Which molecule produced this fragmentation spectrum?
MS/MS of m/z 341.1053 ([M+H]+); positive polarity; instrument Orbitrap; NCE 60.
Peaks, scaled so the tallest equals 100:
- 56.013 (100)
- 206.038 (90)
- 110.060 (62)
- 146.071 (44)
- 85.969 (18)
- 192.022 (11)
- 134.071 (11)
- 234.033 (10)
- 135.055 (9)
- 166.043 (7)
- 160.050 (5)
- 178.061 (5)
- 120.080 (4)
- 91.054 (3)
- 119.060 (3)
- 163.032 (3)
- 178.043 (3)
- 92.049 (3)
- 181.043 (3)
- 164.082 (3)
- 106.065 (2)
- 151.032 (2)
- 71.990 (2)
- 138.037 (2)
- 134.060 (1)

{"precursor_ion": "C17H17N4O2S+", "formula": "C17H16N4O2S", "groups": "amide, thioether, benzene ring, pyridine", "smiles": "Cc1cccn2c(=O)nc(SCC(=O)N(C)c3ccccc3)nc12"}
